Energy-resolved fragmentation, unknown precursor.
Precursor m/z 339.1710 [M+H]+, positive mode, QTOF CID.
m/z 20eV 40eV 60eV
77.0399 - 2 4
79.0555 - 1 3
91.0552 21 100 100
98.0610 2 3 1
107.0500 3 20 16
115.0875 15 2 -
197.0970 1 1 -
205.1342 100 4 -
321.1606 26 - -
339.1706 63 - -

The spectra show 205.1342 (C12H17N2O+) as the strongest signal at low energy, with 91.0552 (C7H7+) taking its place at high energy.
Q: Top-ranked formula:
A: C20H22N2O3
Q: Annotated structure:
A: c1ccccc1CN1CC(CNC(=O)Cc2ccccc2O)CC1=O
Q: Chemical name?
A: N-[(1-benzyl-5-oxopyrrolidin-3-yl)methyl]-2-(2-hydroxyphenyl)acetamide
